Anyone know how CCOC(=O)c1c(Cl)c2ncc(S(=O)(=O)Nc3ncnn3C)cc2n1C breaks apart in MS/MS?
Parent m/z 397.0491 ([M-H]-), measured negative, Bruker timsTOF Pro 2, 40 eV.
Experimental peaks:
277.0501	100
397.0488	33 C14H14ClN6O4S-
204.0205	32
325.0275	31 C11H10ClN6O2S-
260.0579	29
205.0295	29
97.0513	27 C3H5N4-
261.0649	20
